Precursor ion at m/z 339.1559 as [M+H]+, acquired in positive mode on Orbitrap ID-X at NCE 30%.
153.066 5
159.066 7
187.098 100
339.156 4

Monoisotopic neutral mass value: 338.1491
Q: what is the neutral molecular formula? C17H18N6O2
Molecular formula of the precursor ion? C17H19N6O2+
Can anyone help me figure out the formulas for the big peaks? 187.098 C10H11N4+, 159.066 C8H7N4+, 153.066 C7H9N2O2+
Report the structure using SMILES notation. CNC(=O)c1cc(OC2CCN(c3ncnc4[nH]ccc34)C2)ccn1
Compound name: 4-((1-(7H-Pyrrolo[2,3-d]pyrimidin-4-yl)pyrrolidin-3-yl)oxy)-N-methylpicolinamide
